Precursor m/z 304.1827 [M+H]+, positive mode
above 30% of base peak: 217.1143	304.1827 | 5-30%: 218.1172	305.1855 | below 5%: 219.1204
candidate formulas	C17H22FN3O (+2.4 ppm), C16H27ClFNO (-3.6 ppm), C9H21N9O3 (-4.3 ppm), C14H26FN3OS (-8.7 ppm); 16 CHNOPSFCl formulas within 10 ppm
formula	C17H22FN3O
smiles	c1(C#N)cc(F)ccc1N1CCC(CN2CCOCC2)CC1
instrument	Bruker timsTOF Pro 2
collision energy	20 eV
ccs	166.6
